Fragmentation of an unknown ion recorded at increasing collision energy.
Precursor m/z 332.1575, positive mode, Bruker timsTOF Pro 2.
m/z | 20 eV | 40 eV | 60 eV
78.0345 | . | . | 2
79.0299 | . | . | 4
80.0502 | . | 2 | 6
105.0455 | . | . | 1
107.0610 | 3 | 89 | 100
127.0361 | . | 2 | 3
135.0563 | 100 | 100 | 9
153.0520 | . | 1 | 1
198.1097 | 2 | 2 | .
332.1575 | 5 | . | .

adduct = [M+H]+
fragments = 135.0563 C7H7N2O+
formula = C18H19F2N3O
smiles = O=C(CCc1ncccn1)N1CCCCC1c1ccc(F)cc1F
